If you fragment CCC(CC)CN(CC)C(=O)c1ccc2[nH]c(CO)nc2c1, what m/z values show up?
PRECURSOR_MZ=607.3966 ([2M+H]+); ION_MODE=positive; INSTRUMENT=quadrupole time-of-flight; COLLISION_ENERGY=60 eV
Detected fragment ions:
High, >30%:
175.052 [C9H7N2O2+] 304.203
Mid, 5-30%:
131.062 [C8H7N2+] 149.071 202.097 286.195 [C17H24N3O+]
Ion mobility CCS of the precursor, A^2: 252.0
